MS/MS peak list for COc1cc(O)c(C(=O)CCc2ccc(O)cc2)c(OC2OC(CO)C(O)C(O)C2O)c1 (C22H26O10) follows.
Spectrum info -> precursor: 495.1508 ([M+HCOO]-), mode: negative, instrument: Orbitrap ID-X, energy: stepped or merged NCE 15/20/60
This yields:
small peaks (below 5%)	81.0346 122.0375 151.0038 203.0712 254.0575
mid-size peaks (5-30%)	125.0245 152.0116 166.0272 243.1018 269.0809
big peaks (above 30% of base peak)	287.0909 449.1433
